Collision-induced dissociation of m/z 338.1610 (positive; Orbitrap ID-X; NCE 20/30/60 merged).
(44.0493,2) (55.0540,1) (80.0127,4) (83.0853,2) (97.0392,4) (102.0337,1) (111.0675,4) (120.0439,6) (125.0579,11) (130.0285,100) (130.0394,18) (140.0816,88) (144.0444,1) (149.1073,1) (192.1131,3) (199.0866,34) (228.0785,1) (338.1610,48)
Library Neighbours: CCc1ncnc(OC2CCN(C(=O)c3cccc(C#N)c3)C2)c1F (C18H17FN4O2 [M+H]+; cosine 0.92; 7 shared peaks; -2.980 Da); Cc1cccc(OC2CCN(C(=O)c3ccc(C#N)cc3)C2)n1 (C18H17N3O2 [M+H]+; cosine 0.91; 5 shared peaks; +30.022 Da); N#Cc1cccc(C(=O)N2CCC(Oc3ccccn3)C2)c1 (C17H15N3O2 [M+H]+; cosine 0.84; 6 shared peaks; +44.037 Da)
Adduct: [M+H]+
Candidate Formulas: C18H19N5O2 (-0.4 ppm), C11H24F4N3O2P (-1.5 ppm), C13H22F3N5S (-3.2 ppm), C17H23NO6 (+3.5 ppm); 18 CHNOPSFCl formulas within 5 ppm
Formula: C18H19N5O2
Rdbe: 12
Smiles: CN(C)c1ccc(OC2CCN(C(=O)c3cccc(C#N)c3)C2)nn1
